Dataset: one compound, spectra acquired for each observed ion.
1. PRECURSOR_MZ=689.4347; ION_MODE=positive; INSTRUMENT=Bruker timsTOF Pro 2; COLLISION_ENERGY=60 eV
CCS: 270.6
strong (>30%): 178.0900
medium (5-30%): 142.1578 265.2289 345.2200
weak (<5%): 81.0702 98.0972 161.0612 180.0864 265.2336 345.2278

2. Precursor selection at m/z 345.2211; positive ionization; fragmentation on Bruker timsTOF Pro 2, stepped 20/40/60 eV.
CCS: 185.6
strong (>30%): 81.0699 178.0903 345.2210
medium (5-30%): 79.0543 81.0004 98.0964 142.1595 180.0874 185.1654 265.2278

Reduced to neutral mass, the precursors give 344.2137 from 689.4347 as [2M+H]+; 344.2138 from 345.2211 as [M+H]+.
1. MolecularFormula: C17H32N2O3S
2. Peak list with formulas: from the [M+H]+ precursor, 265.2278 C16H29N2O+, 178.0903 C7H16NO2S+, 142.1595 C9H20N+, 98.0964 C6H12N+, 81.0699 C6H9+
3. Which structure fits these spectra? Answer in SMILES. CC1(C)CCCC(CNC(=O)NC2CCCC(S(C)(=O)=O)C2)C1
